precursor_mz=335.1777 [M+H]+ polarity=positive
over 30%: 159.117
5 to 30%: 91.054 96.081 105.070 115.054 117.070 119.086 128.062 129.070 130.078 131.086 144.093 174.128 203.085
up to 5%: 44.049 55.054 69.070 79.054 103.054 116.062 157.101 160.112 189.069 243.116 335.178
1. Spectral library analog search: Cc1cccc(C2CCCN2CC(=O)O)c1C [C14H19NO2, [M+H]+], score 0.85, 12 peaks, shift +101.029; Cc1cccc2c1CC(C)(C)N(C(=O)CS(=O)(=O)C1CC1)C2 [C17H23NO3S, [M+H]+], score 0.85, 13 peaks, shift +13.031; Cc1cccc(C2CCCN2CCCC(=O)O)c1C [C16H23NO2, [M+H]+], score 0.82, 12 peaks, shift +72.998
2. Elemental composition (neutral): C18H26N2O2S
3. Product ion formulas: 203.085 C8H15N2O2S+; 159.117 C12H15+; 131.086 C10H11+; 129.070 C10H9+; 105.070 C8H9+
4. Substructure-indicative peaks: 91.054 = benzyl/tropylium
5. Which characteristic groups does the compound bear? nitrile, sulfonamide, benzene ring, pyrrolidine
6. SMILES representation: Cc1ccccc1C1CC(C)N(S(=O)(=O)CC(C)(C)CC#N)C1
7. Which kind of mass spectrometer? Orbitrap ID-X, MSn scans merged into one pseudo-MS2
8. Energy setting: merged NCE 20/30/40/60
